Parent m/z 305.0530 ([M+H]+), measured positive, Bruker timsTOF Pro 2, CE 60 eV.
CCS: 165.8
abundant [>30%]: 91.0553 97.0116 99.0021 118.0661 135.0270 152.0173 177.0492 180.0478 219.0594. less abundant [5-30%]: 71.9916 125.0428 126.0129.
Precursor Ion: C13H13N4OS2+
Fragments: 219.0594 C11H11N2OS+, 177.0492 C9H9N2S+, 99.0021 C3H3N2S+
Formula: C13H12N4OS2
Rdbe: 10
Groups: thiophene; pyrimidine
Smiles: O=c1[nH]c(Cc2cnsn2)nc2sc3c(c12)CCCC3
